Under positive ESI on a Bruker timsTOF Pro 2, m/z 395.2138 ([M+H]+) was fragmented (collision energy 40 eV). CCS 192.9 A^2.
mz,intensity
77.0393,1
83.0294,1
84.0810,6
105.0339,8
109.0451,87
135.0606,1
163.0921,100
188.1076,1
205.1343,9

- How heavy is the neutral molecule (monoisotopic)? 394.2057
- Deduce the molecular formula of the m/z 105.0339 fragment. C7H5O+
- Neutral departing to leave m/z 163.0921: C13H16N2O2
- Which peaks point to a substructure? 109.0451 = fluorobenzyl; 105.0339 = benzoyl; 84.0810 = tetrahydropyridinium (piperidine type)
- Assigned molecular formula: C24H27FN2O2
- RDBE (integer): 12
- Identify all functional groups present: amide; benzene ring; piperidine; aryl fluoride
- Write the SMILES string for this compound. O=C(NC1CCN(C(=O)C2(c3cccc(F)c3)CCCC2)CC1)c1ccccc1
